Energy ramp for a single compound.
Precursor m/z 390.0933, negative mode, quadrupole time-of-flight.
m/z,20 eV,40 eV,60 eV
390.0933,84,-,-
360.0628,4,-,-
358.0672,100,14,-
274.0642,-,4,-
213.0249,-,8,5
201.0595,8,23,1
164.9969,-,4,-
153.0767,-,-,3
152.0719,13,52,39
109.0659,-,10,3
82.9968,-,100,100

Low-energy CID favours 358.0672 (C19H17ClNO2S-), whereas high-energy CID favours 82.9968 (C4H3S-).
ADDUCT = [M-H]-
FRAGMENTS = 358.0672 C19H17ClNO2S-, 152.0719 C8H10NO2-, 109.0659 C7H9O-, 82.9968 C4H3S-
FORMULA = C20H22ClNO3S
NAME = methyl 3-{[(4-chlorophenyl)(thiophen-2-yl)methyl]carbamoyl}cyclohexane-1-carboxylate
SMILES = COC(=O)C1CCCC(C(=O)NC(c2ccc(Cl)cc2)c2cccs2)C1
